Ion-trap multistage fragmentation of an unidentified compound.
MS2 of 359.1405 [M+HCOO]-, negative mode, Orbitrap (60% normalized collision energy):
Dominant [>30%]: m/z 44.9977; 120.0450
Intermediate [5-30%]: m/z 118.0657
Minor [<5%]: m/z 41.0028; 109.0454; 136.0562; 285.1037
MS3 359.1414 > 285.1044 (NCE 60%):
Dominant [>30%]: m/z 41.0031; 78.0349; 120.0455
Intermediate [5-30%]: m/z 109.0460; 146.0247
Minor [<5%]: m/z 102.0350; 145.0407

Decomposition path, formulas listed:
C19H20FN2O4- -(C3H6O2)-> C16H14FN2O2-
Formula: C18H19FN2O2
Name: rac-(2R,3R)-N-[(3-fluoro-4-methylphenyl)methyl]-2-(pyridin-4-yl)oxolane-3-carboxamide
Smiles: Cc1ccc(CNC(=O)C2CCOC2c2ccncc2)cc1F
